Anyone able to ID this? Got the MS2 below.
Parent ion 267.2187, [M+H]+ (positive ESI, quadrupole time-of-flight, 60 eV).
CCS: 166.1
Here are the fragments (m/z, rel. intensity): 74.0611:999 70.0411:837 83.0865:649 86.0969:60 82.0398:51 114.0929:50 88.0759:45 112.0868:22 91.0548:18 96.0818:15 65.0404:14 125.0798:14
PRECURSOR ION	C14H27N4O+
FRAGMENTS	86.0969 C5H12N+, 83.0865 C6H11+, 82.0398 C3H4N3+, 74.0611 C3H8NO+, 70.0411 C2H4N3+
FORMULA	C14H26N4O
RDBE	4
NAME	2-[cyclohexyl({[1-(propan-2-yl)-1H-1,2,4-triazol-5-yl]methyl})amino]ethan-1-ol
SMILES	n1(C(C)C)ncnc1CN(CCO)C1CCCCC1
